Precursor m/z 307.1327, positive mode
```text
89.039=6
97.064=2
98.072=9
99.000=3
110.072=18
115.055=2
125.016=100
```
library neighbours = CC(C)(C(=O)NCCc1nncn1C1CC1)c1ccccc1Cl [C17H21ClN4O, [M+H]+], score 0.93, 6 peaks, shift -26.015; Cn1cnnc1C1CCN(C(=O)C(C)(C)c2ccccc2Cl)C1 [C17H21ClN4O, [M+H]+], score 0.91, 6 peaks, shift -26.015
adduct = [M+H]+
neutral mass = 306.1247
candidate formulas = C15H19ClN4O (+2.2 ppm), C13H18N6OS (-2.8 ppm), C9H21ClF2N4O3 (-5.2 ppm), C10H19FN6O2S (-6.5 ppm); 42 CHNOPSFCl formulas within 10 ppm
formula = C15H19ClN4O
precursor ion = C15H20ClN4O+
fragments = 125.016 C7H6Cl+; 110.072 C5H8N3+; 98.072 C4H8N3+
diagnostic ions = 125.016 = chlorobenzyl
smiles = Cn1cnnc1CCNC(=O)C(C)(C)c1ccccc1Cl
instrument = Bruker timsTOF Pro 2
collision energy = 60 eV
ccs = 169.0
